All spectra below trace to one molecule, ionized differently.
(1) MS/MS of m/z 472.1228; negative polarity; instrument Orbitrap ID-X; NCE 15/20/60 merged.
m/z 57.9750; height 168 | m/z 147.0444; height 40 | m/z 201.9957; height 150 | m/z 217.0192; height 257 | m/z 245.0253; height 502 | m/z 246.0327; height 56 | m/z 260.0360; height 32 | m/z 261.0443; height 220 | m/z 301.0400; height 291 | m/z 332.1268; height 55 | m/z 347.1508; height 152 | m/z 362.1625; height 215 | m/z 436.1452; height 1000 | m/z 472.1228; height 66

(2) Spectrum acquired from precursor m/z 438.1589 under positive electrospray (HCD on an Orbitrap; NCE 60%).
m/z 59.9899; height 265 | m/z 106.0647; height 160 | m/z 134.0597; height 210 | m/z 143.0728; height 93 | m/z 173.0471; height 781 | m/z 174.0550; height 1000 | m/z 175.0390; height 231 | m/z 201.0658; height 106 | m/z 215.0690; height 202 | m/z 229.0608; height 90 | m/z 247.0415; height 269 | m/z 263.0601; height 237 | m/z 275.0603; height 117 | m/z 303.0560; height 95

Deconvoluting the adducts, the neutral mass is 437.1534 from 472.1228 as [M+Cl]-, 437.1516 from 438.1589 as [M+H]+.
{"formula": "C22H23N5O3S", "fragments": "from the [M+Cl]- precursor, 436.1452 C22H22N5O3S-, 301.0400 C13H9N4O3S-, 217.0192 C9H5N4OS-, 57.9750 CNS-", "name": "2-{[4-amino-5-(7-methoxy-1-benzofuran-2-yl)-4H-1,2,4-triazol-3-yl]sulfanyl}-N-[2-(propan-2-yl)phenyl]acetamide", "smiles": "COc1cccc2cc(-c3nnc(SCC(=O)Nc4ccccc4C(C)C)n3N)oc12"}
